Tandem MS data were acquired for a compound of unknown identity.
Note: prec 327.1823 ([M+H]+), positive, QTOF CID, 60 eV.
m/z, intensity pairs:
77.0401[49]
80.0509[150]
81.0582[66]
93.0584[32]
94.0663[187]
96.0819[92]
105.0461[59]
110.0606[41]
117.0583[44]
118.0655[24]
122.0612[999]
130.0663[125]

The [M+H]+ assignment implies a neutral mass of 327.1823 - 1.0073 = 326.1750 Da.
Mass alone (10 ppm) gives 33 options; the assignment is C18H22N4O2, error +2.3 ppm, RDBE 10.
Explained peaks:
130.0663 C9H8N+, loss of C9H15N3O2
122.0612 C7H8NO+, loss of C11H15N3O
105.0461 C6H5N2+, loss of C12H18N2O2
96.0819 C6H10N+, loss of C12H13N3O2
94.0663 C6H8N+, loss of C12H15N3O2
81.0582 C5H7N+, loss of C13H16N3O2
80.0509 C5H6N+, loss of C13H17N3O2
Putative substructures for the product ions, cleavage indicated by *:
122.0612 *C(=O)c1ccc(C)n1C
96.0819 *c1ccc(C)n1C
94.0663 *c1ccc(C)n1C
80.0509 *c1ccncc1
Structure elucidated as Cc1ccc(C(=O)NCC2CC(=O)N(C)C2c2ccncc2)n1C; its formula is C18H22N4O2.
